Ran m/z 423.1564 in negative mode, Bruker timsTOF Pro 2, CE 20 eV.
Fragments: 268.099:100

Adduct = [M+HCOO]-
Formula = C22H22N2O4
Smiles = Cc1noc(C)c1COc1cccc(C(=O)NC2CCOc3ccccc32)c1
